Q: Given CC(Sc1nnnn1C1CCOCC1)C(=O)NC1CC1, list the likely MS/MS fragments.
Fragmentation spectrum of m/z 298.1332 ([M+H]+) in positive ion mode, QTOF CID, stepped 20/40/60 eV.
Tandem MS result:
mz        Relative  Ion
241.0758  100       C9H13N4O2S+
213.0809  63        C8H13N4OS+
157.0185  40        C4H5N4OS+
298.1342  39        C12H20N5O2S+
144.0482  34        C6H10NOS+
129.0234  21        C3H5N4S+
116.0534  21        C5H10NS+
85.0655   21        C5H9O+
